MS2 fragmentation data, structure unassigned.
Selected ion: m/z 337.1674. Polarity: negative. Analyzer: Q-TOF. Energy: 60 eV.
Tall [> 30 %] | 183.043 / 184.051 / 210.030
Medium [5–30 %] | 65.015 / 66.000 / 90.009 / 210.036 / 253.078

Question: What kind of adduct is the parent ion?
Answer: [M-H]-
Question: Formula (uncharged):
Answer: C19H22N4O2
Question: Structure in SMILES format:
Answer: CCC1CCCCCN1C(=O)c1c[nH]n2c1nc(=O)c1ccccc12
